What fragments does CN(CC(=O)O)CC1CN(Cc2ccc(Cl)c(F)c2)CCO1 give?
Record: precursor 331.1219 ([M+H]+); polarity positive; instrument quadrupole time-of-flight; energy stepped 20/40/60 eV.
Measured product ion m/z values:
(74.0611, 31) = C3H8NO+,(102.0557, 70) = C4H8NO2+,(107.0298, 49) = C7H4F+,(108.0372, 28) = C7H5F+,(143.0067, 1000) = C7H5ClF+,(216.0596, 41) = C10H12ClFNO+,(242.0751, 197) = C12H14ClFNO+,(331.1230, 711) = C15H21ClFN2O3+
